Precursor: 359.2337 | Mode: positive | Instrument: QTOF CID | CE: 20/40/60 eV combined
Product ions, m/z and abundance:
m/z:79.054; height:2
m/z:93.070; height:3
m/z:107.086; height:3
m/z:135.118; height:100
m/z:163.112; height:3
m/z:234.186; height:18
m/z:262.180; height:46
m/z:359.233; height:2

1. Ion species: [M+H]+
2. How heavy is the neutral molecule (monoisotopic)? 358.2256
3. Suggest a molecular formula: C21H30N2O3
4. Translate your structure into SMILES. CC(C)C(NC(=O)C12CC3CC(CC(C3)C1)C2)C(=O)NCc1ccoc1
5. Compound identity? 2-[(adamantan-1-yl)formamido]-N-[(furan-3-yl)methyl]-3-methylbutanamide
